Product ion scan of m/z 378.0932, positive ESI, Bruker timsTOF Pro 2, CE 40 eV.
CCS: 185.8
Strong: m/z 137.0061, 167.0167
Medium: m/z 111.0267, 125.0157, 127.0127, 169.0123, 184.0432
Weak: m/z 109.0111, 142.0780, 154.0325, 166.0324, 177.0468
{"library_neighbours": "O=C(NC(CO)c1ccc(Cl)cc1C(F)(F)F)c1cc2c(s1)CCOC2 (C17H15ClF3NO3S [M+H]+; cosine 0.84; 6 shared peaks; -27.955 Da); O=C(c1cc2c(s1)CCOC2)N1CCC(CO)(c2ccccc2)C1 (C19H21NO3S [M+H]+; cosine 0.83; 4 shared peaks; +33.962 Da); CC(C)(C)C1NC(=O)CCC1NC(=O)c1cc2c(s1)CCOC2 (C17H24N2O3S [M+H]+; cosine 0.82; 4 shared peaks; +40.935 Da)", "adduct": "[M+H]+", "formula": "C19H20ClNO3S", "fragments": "167.0167 C8H7O2S+, 137.0061 C7H5OS+, 125.0157 C7H6Cl+", "diagnostic_ions": "125.0157 = chlorobenzyl", "rdbe": "10", "smiles": "O=C(NC1(Cc2ccc(Cl)cc2)CCOC1)c1cc2c(s1)CCOC2"}
